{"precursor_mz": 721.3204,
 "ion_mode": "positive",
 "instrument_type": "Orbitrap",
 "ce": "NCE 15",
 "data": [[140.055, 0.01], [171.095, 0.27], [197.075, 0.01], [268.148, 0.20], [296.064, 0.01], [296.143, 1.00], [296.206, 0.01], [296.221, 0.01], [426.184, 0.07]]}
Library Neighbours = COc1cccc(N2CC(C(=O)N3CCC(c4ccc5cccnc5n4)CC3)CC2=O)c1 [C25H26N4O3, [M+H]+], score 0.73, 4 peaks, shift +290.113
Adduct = [M+H]+
Formula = C37H48N6O5S2
Class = Carboxylic acids and derivatives / Amino acids, peptides, and analogues
Name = ritonavir
Smiles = c1(C(C)C)nc(CN(C)C(=O)NC(C(=O)NC(Cc2ccccc2)CC(O)C(Cc2ccccc2)NC(=O)OCc2cncs2)C(C)C)cs1
